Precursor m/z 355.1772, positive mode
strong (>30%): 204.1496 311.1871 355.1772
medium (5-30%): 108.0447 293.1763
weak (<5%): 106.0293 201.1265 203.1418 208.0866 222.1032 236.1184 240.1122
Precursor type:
[M+H]+
Molecular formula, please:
C19H22N4O3
Functional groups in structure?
carboxylic acid; amide; tertiary amine; aniline nitrogen; benzene ring; pyridine; piperazine
Proposed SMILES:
CCN1CCN(c2ccccc2NC(=O)c2ccc(C(=O)O)nc2)CC1
Annotated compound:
5-{[2-(4-ethylpiperazin-1-yl)phenyl]carbamoyl}pyridine-2-carboxylic acid
Instrument:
Bruker timsTOF Pro 2
Energy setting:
20 eV
Collision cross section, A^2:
188.8
